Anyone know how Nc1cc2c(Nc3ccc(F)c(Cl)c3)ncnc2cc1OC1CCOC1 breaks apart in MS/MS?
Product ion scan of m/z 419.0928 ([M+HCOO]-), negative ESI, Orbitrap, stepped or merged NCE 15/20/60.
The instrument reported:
373.087 100 C18H15ClFN4O2-
301.029 83
302.037 19
265.052 13
266.060 11
303.044 3
